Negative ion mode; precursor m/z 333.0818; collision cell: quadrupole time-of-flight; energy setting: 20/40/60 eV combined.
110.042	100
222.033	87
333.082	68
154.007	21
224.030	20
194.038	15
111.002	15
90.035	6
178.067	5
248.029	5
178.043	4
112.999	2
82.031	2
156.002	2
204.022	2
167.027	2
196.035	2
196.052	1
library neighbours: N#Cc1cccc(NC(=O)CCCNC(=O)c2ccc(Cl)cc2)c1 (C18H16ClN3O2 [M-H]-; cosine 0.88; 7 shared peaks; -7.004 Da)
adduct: [M-H]-
candidate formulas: C17H16ClFN2O2 (+1.9 ppm), C8H23N4O4PS2 (-2.3 ppm), C7H14ClF3N8O2 (+3.1 ppm), C11H17F3O8 (+4.6 ppm), C9H17F3N4O4S (-9.5 ppm); 89 CHNOPSFCl formulas within 10 ppm
formula: C17H16ClFN2O2
fragments: 222.033 C11H9ClNO2-; 154.007 C7H5ClNO-; 110.042 C6H5FN-
name: 4-[(4-chlorophenyl)formamido]-N-(4-fluorophenyl)butanamide
smiles: O=C(CCCNC(=O)c1ccc(Cl)cc1)Nc1ccc(F)cc1
